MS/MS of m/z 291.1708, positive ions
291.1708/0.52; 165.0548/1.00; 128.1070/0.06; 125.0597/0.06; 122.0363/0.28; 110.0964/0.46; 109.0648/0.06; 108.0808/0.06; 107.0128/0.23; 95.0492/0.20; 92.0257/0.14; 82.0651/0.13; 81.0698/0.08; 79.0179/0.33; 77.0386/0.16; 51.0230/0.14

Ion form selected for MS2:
[M+H]+
Which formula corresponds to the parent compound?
C16H22N2O3
Which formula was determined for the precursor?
C16H23N2O3+
Fragment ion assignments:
165.0548 C9H9O3+; 122.0363 C7H6O2+; 110.0964 C7H12N+
Notable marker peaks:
77.0386 = phenyl
Proposed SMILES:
COc1ccc(OC)c(C(=O)NC2CN3CCC2CC3)c1
Substance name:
(S)-2,5-dimethoxy-N-(quinuclidin-3-yl)benzamide
MS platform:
Orbitrap ID-X, MSn scans merged into one pseudo-MS2
Energy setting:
stepped or merged NCE 20/40/45/60
